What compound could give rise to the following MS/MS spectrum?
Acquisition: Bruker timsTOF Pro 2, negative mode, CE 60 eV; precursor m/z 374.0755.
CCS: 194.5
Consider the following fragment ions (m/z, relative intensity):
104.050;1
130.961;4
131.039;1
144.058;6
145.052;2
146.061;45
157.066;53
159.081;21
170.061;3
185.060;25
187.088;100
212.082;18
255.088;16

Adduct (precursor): [M-H]-. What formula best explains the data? C16H17N5O2S2. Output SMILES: CCSc1nnc(NC(=O)c2cc(-c3ccc(C)c(C)c3O)n[nH]2)s1.
